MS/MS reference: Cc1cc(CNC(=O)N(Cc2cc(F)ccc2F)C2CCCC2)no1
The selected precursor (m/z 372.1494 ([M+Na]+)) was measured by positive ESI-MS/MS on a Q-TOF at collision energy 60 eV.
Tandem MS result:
mz,intensity
127.0343,999
166.0283,212
238.0481,185
133.0451,174
127.0389,160
167.0717,143
105.0684,137
181.0452,121
107.0332,87
157.0228,86
159.0258,63
264.0760,57
136.0944,56
83.0319,50
219.0710,48
101.0170,43
